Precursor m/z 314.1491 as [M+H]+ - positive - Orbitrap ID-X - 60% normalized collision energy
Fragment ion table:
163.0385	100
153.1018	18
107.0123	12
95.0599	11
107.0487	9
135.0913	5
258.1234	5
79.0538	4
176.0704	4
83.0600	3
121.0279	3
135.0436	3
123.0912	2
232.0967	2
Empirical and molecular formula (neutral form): C17H19N3O3
How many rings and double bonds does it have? 10
Identify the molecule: 1-{[1-(2,3-dihydro-1,4-benzodioxine-5-carbonyl)azetidin-3-yl]methyl}-4-methyl-1H-pyrazole
SMILES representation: c1cc2c(c(C(=O)N3CC(Cn4cc(C)cn4)C3)c1)OCCO2
